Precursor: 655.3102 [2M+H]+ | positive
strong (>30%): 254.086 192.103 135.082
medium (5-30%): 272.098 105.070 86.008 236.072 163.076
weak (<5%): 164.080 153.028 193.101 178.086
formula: C16H25NO4S
fragments: 192.103 C11H14NO2+, 178.086 C10H12NO2+, 163.076 C10H11O2+, 135.082 C9H11O+, 105.070 C8H9+
rdbe: 5
groups: amide, sulfone, benzene ring
smiles: c1(C)cccc(C)c1OCC(=O)NCCS(=O)(=O)C(C)(C)C
name: 2-(2,6-dimethylphenoxy)-N-[2-(2-methylpropane-2-sulfonyl)ethyl]acetamide
instrument: Bruker timsTOF Pro 2
collision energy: 60 eV
ccs: 246.2
